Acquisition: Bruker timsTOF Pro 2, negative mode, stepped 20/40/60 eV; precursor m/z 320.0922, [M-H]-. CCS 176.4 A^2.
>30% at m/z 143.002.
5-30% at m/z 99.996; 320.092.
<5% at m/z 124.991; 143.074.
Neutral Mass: 321.0993
Formula: C14H16ClN5O2
Fragments: 143.002 C5H4ClN2O-; 99.996 C4H3ClN-
Smiles: CN1C(=O)CC(NC(=O)c2cc(Cl)c[nH]2)C1c1ccnn1C
